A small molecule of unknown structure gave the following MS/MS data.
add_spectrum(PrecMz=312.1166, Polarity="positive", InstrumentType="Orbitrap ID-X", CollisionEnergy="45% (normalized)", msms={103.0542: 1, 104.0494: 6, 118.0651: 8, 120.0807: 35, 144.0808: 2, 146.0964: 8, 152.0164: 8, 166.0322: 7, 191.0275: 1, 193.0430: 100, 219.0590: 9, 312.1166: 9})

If [M+H]+ is correct, the neutral compound is 312.1166 - 1.0073 = 311.1093 Da.
5 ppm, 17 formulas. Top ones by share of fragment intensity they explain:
C11H16F3N3O4 +0.1 ppm, 78%
C17H17N3OS +0.3 ppm, 100%
C9H19ClFN7S -0.6 ppm, 87%
C16H19ClFNO2 +1.6 ppm, 86%
C14H18FN3O2S -3.4 ppm, 100%
Equal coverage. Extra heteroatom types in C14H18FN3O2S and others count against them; C17H17N3OS stands (+0.3 ppm, RDBE 11).
Proposed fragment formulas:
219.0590 C11H11N2OS+, loss of C6H7N
193.0430 C9H9N2OS+, loss of C8H9N
152.0164 C7H6NOS+, loss of C10H12N2
146.0964 C10H12N+, loss of C7H6N2OS
120.0807 C8H10N+, loss of C9H8N2OS
118.0651 C8H8N+, loss of C9H10N2OS
104.0494 C7H6N+, loss of C10H12N2OS
Identified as Oc1ccc2nc(N3CCN(c4ccccc4)CC3)sc2c1 (molecular formula C17H17N3OS).
